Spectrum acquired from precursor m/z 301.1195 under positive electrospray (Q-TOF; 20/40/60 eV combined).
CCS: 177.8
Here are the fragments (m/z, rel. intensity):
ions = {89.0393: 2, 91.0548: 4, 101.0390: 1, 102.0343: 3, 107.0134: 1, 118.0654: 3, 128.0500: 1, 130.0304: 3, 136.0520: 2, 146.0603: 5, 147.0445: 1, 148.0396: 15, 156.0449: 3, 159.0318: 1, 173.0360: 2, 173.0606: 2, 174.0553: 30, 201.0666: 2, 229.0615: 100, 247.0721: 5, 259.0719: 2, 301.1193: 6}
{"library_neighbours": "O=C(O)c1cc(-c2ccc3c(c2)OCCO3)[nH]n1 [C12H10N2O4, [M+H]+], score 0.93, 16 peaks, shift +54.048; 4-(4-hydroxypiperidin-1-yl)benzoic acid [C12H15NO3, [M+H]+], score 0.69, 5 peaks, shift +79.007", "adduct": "[M+H]+", "neutral_mass": "300.1110", "candidate_formulas": "C14H21O5P (-1.5 ppm), C8H18ClFN6O3 (+3.1 ppm), C16H16N2O4 (+4.1 ppm), C11H17ClN6O2 (+6.9 ppm); 43 CHNOPSFCl formulas within 10 ppm", "formula": "C16H16N2O4", "precursor_ion": "C16H17N2O4+", "fragments": "247.0721 C12H11N2O4+, 229.0615 C12H9N2O3+, 148.0396 C8H6NO2+", "smiles": "O=C(OCC1CC1)c1cc(-c2ccc3c(c2)OCCO3)n[nH]1"}
